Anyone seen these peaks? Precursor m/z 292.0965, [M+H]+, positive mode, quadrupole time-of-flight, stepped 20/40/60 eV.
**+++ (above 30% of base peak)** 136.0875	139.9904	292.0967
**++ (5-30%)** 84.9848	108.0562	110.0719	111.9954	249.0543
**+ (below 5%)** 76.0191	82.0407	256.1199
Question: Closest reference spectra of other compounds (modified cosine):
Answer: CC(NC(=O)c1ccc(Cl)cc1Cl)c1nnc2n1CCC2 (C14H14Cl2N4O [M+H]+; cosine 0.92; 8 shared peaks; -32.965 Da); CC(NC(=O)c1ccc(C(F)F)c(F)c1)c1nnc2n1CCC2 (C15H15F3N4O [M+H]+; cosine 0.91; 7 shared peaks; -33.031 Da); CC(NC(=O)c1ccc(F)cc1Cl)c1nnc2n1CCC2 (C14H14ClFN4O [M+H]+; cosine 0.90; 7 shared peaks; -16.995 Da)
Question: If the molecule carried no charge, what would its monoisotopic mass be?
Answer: 291.0887
Question: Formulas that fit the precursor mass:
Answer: C10H14F5NO3 (-0.6 ppm), C13H14ClN5O (+1.8 ppm), C12H15F2NO5 (-9.0 ppm); 44 CHNOPSFCl formulas within 10 ppm
Question: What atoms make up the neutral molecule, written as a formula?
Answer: C13H14ClN5O
Question: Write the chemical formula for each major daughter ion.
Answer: 249.0543 C11H10ClN4O+, 139.9904 C6H3ClNO+, 136.0875 C7H10N3+, 111.9954 C5H3ClN+, 110.0719 C5H8N3+
Question: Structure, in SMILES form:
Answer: CC(NC(=O)c1ccncc1Cl)c1nnc2n1CCC2
